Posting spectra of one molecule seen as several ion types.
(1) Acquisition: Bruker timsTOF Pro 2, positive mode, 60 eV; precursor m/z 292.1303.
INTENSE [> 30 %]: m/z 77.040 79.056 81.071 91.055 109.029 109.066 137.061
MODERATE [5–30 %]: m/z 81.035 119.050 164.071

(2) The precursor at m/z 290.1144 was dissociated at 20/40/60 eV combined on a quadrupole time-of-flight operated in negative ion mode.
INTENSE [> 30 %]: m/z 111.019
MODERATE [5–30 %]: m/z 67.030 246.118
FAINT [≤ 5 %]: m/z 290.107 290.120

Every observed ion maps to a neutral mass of 291.1230 from 292.1303 as [M+H]+, 291.1217 from 290.1144 as [M-H]-.
- Based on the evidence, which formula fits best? C14H17N3O4
- Which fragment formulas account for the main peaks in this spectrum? from the [M-H]- precursor, 67.030 C3H3N2-
- Inferred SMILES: CC(C)c1ccoc1C(=O)NCCn1cnc(C(=O)O)c1
